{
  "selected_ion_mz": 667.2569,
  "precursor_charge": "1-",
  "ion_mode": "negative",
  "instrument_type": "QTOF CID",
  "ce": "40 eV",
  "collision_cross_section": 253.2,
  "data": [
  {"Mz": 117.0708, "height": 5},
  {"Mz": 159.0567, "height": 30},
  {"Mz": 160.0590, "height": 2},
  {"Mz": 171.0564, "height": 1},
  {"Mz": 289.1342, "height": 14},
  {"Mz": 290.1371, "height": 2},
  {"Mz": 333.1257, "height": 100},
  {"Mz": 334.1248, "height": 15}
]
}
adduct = [2M-H]-
formula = C20H18N2O3
precursor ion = C40H35N4O6-
rdbe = 13
smiles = N#CCc1cccc(C(=O)N2CC(C(=O)O)C(c3ccccc3)C2)c1
